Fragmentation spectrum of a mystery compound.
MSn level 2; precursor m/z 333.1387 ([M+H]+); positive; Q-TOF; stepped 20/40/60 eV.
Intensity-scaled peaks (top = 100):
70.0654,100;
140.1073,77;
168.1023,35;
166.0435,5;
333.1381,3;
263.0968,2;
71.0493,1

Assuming [M+H]+, subtracting the adduct gives 333.1387 - 1.0073 = 332.1314 Da for the neutral.
Formula: C16H20N4O2S, +2.2 ppm, RDBE 9 (one of 65 candidates at 10 ppm).
Product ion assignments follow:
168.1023 C9H14NO2+, loss of C7H7N3S
166.0435 C7H8N3S+, loss of C9H13NO2
140.1073 C8H14NO+, loss of C8H7N3OS
70.0654 C4H8N+, loss of C12H13N3O2S; pyrrolinium (proline/pyrrolidine immonium)
Which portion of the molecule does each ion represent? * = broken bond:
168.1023 *C(=O)C1CCCN1C(=O)CCC
166.0435 *Nc1cc(-c2cccs2)n[nH]1
140.1073 *C1CCCN1C(=O)CCC
70.0654 *C1CCCN1*
Note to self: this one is CCCC(=O)N1CCCC1C(=O)Nc1cc(-c2cccs2)n[nH]1, C16H20N4O2S.
Isomeric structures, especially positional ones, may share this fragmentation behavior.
